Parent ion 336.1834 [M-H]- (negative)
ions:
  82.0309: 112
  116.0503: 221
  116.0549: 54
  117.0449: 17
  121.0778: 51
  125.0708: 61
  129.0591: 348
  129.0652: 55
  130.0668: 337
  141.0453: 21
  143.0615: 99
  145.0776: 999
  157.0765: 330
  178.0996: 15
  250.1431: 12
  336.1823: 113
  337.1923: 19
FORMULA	C19H23N5O
FRAGMENTS	157.0765 C10H9N2-, 145.0776 C9H9N2-, 130.0668 C9H8N-, 129.0591 C9H7N-, 116.0503 C8H6N-
RDBE	11
NAME	(4S,5R)-4-({[(1H-indol-7-yl)methyl]amino}methyl)-1-methyl-5-(1-methyl-1H-pyrazol-4-yl)pyrrolidin-2-one
SMILES	CN1C(=O)CC(CNCc2cccc3cc[nH]c23)C1c1cnn(C)c1
INSTRUMENT	Bruker timsTOF Pro 2
COLLISION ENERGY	40 eV
CCS	178.3
